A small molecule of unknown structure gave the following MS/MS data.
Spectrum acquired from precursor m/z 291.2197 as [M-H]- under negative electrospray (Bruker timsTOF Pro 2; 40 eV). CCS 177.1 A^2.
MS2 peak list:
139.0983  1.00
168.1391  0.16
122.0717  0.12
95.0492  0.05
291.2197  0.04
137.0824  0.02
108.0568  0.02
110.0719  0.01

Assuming [M-H]-, subtracting the adduct gives 291.2197 + 1.0073 = 292.2270 Da for the neutral.
With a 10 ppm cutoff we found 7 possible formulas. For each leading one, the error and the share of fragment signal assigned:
C13H29FN4O2 -1.6 ppm, 11%
C16H28N4O +2.3 ppm, 100%
C14H33N2O2P -3.4 ppm, 86%
C9H25FN10 +7.6 ppm, 88%
Scoring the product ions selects C16H28N4O (mass error +2.3 ppm, RDBE 5).
Fragment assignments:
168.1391 C10H18NO-, loss of C6H9N3
139.0983 C6H11N4-, loss of C10H16O
122.0717 C6H8N3-, loss of C10H19NO
95.0492 C6H7O-, loss of C10H20N4
Bond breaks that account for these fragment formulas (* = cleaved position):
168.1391 *NC(=O)C1CCC(C(C)C)CC1
139.0983 *NCCCc1n[nH]c(C)n1
122.0717 *CCCc1n[nH]c(C)n1
Spectrum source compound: Cc1nc(CCCNC(=O)C2CCC(C(C)C)CC2)n[nH]1, C16H28N4O.
